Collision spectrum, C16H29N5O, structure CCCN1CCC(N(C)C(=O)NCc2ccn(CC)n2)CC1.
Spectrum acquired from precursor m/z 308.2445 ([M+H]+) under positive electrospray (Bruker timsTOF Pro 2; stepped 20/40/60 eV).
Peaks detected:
81.0455 6 C4H5N2+
84.0816 8 C5H10N+
98.0969 5 C6H12N+
109.0765 17 C6H9N2+
124.1125 9 C8H14N+
126.1283 100 C8H16N+
152.0823 3 C7H10N3O+
157.1707 97 C9H21N2+
183.1496 3 C10H19N2O+
308.2451 18 C16H30N5O+
